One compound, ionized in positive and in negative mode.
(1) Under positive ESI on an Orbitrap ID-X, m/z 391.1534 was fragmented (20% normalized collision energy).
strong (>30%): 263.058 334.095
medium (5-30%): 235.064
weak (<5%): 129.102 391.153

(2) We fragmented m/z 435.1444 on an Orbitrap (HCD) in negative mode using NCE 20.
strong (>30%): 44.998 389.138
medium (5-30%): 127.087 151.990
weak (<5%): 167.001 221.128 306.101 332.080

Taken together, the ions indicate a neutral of 390.1461 from 391.1534 as [M+H]+, 390.1462 from 435.1444 as [M+HCOO]-.
Chemical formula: C19H23ClN4O3. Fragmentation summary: from the [M+HCOO]- precursor, 389.138 C19H22ClN4O3-; 151.990 C7H3ClNO-. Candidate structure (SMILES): CN(CC(=O)NC1CC1)C(=O)C1CCN(c2noc3ccc(Cl)cc23)CC1.
